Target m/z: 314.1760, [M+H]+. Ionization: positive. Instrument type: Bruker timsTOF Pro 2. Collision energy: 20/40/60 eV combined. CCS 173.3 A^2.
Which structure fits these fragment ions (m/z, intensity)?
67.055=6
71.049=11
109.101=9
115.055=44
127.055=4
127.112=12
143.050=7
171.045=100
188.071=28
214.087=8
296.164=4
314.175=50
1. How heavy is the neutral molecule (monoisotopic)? 313.1678
2. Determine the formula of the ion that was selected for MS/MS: C19H24NO3+
3. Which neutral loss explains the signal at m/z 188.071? C8H14O
4. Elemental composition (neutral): C19H23NO3
5. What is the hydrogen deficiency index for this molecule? 9
6. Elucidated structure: CC(CCC1CCCO1)NC(=O)c1occc1-c1ccccc1
